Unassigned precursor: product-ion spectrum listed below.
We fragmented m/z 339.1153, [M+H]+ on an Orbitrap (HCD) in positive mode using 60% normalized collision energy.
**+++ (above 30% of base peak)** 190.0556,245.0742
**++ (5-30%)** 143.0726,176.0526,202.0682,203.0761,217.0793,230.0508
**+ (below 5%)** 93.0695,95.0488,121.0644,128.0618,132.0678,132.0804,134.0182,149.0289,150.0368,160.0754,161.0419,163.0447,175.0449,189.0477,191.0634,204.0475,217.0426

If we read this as [M+H]+, the neutral should be 339.1153 - 1.0073 = 338.1080 Da.
For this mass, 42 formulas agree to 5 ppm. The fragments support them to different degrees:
C9H16F2N8O2S -1.4 ppm, 100%
C12H15FN8OS +2.0 ppm, 100%
C11H14N8O5 -2.0 ppm, 100%
C19H18N2O2S -2.6 ppm, 100%
C10H20FN6O2PS -2.9 ppm, 99%
Spectrum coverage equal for C19H18N2O2S and C11H14N8O5. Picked C19H18N2O2S, -2.6 ppm, RDBE 12.
The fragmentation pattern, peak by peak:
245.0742 C13H13N2OS+, loss of C6H6O
230.0508 C12H10N2OS+, loss of C7H9O
217.0793 C12H13N2S+, loss of C7H6O2
190.0556 C10H10N2S+, loss of C9H9O2
176.0526 C10H10NS+, loss of C9H9NO2
175.0449 C10H9NS+, loss of C9H10NO2
121.0644 C8H9O+, loss of C11H10N2OS
Structure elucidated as C(C)(Oc1ccccc1)C(=O)Nc1ccc(-c2csc(C)n2)cc1; its formula is C19H18N2O2S.
A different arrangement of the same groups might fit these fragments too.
